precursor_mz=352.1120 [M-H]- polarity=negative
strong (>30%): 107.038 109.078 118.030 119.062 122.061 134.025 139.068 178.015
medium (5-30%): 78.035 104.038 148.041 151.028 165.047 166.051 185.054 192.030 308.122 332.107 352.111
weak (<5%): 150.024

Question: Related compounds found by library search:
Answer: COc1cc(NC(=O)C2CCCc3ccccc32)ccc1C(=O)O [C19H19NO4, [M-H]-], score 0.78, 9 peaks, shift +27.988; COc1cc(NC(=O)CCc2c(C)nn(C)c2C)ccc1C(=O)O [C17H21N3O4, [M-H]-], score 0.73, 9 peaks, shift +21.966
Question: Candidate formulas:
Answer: C14H20ClN7S (+0.9 ppm), C16H17F2N3O4 (+1.6 ppm), C17H24NO3PS (-6.2 ppm); 83 CHNOPSFCl formulas within 10 ppm
Question: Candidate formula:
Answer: C16H17F2N3O4
Question: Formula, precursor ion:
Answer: C16H16F2N3O4-
Question: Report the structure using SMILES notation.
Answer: FC(F)n1nc(C)c(CC(=O)Nc2ccc(C(=O)O)c(OC)c2)c1C
Question: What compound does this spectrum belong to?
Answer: 4-{2-[1-(difluoromethyl)-3,5-dimethyl-1H-pyrazol-4-yl]acetamido}-2-methoxybenzoic acid
Question: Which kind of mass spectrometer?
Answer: Bruker timsTOF Pro 2
Question: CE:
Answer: 40 eV
Question: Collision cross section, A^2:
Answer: 184.1
